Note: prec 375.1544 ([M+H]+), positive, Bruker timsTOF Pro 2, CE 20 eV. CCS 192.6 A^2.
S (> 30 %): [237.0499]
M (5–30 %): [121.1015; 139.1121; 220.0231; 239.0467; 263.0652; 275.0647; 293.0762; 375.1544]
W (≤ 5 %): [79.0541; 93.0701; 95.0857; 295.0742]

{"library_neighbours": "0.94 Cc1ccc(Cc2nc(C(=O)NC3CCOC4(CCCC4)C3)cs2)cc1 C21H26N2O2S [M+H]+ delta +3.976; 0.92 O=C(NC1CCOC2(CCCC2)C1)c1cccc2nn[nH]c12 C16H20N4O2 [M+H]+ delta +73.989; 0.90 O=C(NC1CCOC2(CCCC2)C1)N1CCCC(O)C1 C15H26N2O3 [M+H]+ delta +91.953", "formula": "C20H23FN2O2S", "rdbe": "10", "smiles": "O=C(NC1CCOC2(CCCC2)C1)c1csc(Cc2ccccc2F)n1"}
